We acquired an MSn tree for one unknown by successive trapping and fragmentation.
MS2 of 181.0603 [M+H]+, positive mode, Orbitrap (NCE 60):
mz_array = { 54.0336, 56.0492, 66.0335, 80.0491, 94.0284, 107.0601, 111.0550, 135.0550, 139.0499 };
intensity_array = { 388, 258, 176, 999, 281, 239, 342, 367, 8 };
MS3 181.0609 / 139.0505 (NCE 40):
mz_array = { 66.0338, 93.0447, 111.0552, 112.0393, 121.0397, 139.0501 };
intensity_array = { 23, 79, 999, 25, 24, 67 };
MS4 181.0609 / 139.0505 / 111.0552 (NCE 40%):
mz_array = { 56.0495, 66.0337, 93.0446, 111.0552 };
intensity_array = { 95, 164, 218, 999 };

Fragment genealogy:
C8H9N2O3+, minus C2H2O gives C6H7N2O2+, minus CO gives C5H7N2O+
1. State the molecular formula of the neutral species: C8H8N2O3
2. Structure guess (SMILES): CC(=O)Nc1ccc(C(=O)O)nc1
